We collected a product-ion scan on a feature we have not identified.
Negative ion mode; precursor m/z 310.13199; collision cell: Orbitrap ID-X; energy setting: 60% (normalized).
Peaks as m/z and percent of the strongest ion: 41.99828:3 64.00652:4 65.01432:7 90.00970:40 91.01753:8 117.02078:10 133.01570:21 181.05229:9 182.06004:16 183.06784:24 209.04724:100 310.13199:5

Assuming [M-H]-, subtracting the adduct gives 310.13199 + 1.0073 = 311.1393 Da for the neutral.
14 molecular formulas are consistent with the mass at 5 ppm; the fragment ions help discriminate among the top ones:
C13H26FNO2S2 +1.2 ppm, 72%
C16H17N5O2 +3.3 ppm, 100%
C8H18F5N5O2 +3.9 ppm, 55%
C12H22FNO7 +4.0 ppm, 63%
C16H25NOS2 +4.9 ppm, 51%
The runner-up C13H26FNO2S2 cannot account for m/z 90.00970, which C16H17N5O2 explains as C4N3-.
Top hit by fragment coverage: C16H17N5O2 [+3.3 ppm, RDBE 11]
Peak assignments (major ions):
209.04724 C11H5N4O-, loss of C5H11NO
183.06784 C10H7N4-, loss of C6H9NO2
133.01570 C5HN4O-, loss of C11H15NO
117.02078 C5HN4-, loss of C11H15NO2
90.00970 C4N3-, loss of C12H16N2O2
Note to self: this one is N#Cc1cnn(-c2ccccc2)c1NC(=O)CN1CCOCC1, C16H17N5O2.
